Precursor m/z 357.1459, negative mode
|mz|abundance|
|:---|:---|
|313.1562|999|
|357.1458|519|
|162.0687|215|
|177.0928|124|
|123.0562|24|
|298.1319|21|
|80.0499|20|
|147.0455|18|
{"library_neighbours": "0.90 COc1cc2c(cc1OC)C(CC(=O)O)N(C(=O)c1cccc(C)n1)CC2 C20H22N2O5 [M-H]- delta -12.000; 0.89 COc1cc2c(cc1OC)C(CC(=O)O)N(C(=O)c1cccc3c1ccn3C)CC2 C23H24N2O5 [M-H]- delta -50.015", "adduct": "[M-H]-", "formula": "C19H22N2O5", "neutral_losses": "CO2 (carbon dioxide) to 313.1562", "smiles": "COc1cc2c(cc1OC)C(CC(=O)O)N(C(=O)c1cccn1C)CC2", "instrument": "Bruker timsTOF Pro 2", "collision_energy": "20 eV", "ccs": "195.0"}
